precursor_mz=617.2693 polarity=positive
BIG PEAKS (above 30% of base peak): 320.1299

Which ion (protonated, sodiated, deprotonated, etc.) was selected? [2M+Na]+
Which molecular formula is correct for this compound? C15H23NO3S
Annotate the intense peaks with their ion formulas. 320.1299 C15H23NNaO3S+
Which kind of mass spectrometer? Bruker timsTOF Pro 2
CE: 40 eV
CCS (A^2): 247.5
